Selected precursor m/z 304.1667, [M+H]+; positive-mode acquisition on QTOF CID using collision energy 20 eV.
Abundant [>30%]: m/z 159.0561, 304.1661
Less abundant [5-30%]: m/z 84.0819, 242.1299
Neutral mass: 303.1583. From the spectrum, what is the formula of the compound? C16H21N3O3. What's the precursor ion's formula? C16H22N3O3+. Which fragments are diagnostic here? 84.0819 = tetrahydropyridinium (piperidine type). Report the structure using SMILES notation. Cc1cc(C(=O)N2CCCC(OCCO)C2)c2n[nH]cc2c1. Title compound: 2-{[1-(5-methyl-2H-indazole-7-carbonyl)piperidin-3-yl]oxy}ethan-1-ol.
